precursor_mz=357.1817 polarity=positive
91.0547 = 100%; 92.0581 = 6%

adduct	[M+H]+
formula	C20H24N2O4
fragments	91.0547 C7H7+
groups	amide; methoxy; benzene ring; pyridine
smiles	COC1(CNC(=O)c2ccnc(OCc3ccccc3)c2)CCOCC1
name	2-(benzyloxy)-N-[(4-methoxyoxan-4-yl)methyl]pyridine-4-carboxamide
instrument	Bruker timsTOF Pro 2
collision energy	40 eV
ccs	192.1
